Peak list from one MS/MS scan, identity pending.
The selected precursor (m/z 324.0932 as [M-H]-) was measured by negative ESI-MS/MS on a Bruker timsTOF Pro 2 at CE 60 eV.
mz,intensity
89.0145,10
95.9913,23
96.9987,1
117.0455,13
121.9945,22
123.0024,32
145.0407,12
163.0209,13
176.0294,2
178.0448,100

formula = C16H15N5OS
smiles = CCc1nc(NCc2ccc3[nH]c(=O)[nH]c3c2)c2ccsc2n1
